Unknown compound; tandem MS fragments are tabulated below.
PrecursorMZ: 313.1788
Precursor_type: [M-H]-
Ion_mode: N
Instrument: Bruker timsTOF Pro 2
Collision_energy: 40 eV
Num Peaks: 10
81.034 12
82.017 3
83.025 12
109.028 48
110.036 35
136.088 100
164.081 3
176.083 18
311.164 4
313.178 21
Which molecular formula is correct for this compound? C16H22N6O
Functional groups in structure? aniline nitrogen, piperidine, pyrimidine
Deduced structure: CC(C)c1nccc(NC2CCCN(c3ncc[nH]c3=O)C2)n1
